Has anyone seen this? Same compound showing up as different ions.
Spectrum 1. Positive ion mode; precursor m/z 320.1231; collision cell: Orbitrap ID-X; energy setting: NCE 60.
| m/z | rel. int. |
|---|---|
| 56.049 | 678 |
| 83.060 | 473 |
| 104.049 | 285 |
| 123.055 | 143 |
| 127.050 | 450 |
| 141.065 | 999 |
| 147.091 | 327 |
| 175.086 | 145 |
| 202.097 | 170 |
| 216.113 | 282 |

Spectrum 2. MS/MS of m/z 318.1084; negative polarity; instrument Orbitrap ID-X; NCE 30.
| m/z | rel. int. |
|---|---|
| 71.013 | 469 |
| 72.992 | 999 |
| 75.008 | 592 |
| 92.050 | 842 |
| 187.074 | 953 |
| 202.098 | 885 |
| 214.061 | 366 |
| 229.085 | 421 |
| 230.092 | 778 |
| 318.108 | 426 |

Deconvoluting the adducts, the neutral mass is 319.1158 from 320.1231 as [M+H]+; 319.1157 from 318.1084 as [M-H]-.
1. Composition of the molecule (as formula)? C15H17N3O5
2. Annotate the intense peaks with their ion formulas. from the [M-H]- precursor, 230.092 C12H12N3O2-, 202.098 C11H12N3O-, 75.008 C2H3O3-, 72.992 C2HO3-, 71.013 C3H3O2-
3. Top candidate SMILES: Cc1c(NC(=O)COCC(=O)O)c(=O)n(-c2ccccc2)n1C
